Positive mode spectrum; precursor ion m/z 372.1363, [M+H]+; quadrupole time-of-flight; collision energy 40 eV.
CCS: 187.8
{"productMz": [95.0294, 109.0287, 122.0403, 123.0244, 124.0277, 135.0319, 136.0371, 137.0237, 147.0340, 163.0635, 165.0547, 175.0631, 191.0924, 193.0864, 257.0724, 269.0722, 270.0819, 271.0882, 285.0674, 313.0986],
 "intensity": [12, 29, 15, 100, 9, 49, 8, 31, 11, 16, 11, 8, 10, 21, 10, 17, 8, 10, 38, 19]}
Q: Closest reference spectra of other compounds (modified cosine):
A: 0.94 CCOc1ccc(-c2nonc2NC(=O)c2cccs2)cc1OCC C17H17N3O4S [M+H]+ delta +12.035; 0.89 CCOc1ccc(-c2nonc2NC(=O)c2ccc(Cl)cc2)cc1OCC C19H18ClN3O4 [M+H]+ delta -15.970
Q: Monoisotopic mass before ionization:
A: 371.1281
Q: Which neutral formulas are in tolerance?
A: C19H18FN3O4 (+2.4 ppm), C11H19F6N3O4 (+2.8 ppm), C15H23ClN5O2P (+3.3 ppm), C17H18ClN7O (+7.8 ppm); 95 CHNOPSFCl formulas within 10 ppm
Q: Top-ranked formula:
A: C19H18FN3O4
Q: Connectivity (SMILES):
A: CCOc1ccc(-c2nonc2NC(=O)c2ccccc2F)cc1OCC
